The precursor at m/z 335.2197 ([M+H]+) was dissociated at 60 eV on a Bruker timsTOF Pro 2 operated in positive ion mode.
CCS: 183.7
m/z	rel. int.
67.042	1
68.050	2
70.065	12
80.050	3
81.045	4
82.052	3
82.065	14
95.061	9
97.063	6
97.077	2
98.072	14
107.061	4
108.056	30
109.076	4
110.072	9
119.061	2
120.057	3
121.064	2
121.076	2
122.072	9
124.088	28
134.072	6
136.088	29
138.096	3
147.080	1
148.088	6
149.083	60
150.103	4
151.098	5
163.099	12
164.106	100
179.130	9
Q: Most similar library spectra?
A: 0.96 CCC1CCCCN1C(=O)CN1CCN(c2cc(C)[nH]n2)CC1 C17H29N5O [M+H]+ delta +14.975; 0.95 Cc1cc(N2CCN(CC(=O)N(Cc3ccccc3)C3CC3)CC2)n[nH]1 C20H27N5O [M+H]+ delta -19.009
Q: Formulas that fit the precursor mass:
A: C18H29F3O2 (+1.4 ppm), C16H26N6O2 (+2.1 ppm), C15H31ClN4O2 (-3.4 ppm), C11H24F2N10 (-8.7 ppm), C13H27F5N4 (-9.5 ppm); 23 CHNOPSFCl formulas within 10 ppm
Q: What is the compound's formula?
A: C16H26N6O2
Q: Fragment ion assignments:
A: 164.106 C10H14NO+; 149.083 C7H9N4+; 136.088 C7H10N3+; 124.088 C6H10N3+; 108.056 C5H6N3+; 98.072 C4H8N3+; 82.065 C5H8N+; 70.065 C4H8N+
Q: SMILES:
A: Cc1cc(N2CCN(CC(=O)N3CCCC(C(N)=O)C3)CC2)n[nH]1
